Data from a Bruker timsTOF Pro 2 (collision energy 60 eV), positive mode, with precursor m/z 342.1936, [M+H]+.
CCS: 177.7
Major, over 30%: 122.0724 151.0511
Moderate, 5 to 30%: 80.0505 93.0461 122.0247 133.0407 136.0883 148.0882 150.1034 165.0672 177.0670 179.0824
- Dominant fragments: 179.0824 C9H11N2O2+; 165.0672 C8H9N2O2+; 151.0511 C7H7N2O2+; 122.0724 C6H8N3+; 93.0461 C5H5N2+
- Peak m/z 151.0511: C7H7N2O2+
- So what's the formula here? C18H23N5O2
- rdbe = 10
- SMILES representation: CCOC(=O)c1ccc(N2CCCN(c3nccc(C)n3)CC2)nc1
